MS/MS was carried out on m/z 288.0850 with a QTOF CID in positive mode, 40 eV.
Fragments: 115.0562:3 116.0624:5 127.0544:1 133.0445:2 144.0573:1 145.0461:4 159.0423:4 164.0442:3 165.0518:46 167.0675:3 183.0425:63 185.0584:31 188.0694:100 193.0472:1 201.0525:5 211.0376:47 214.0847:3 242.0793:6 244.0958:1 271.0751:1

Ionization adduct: [M+H]+. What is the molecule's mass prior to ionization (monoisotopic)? 287.0769. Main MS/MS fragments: 242.0793 C12H11F3NO+, 211.0376 C11H6F3O+, 188.0694 C11H10NO2+, 185.0584 C10H8F3+, 183.0425 C10H6F3+. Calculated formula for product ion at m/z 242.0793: C12H11F3NO+. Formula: C13H12F3NO3. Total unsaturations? 7. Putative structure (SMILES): c1(C(F)(F)F)ccc(C2C(C(=O)O)CC(=O)N2C)cc1.
